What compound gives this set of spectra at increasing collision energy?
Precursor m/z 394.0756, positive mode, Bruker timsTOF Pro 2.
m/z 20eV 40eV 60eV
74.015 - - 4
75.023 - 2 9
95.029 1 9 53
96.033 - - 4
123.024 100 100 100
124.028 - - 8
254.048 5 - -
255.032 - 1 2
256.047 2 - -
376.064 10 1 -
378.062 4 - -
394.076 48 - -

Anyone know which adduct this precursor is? [M+H]+. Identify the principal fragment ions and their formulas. 123.024 C7H4FO+, 95.029 C6H4F+. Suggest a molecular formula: C21H13ClFN3O2. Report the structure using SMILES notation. O=C(Nc1cc(Cl)ccc1-c1nc2ccccc2[nH]c1=O)c1ccc(F)cc1.
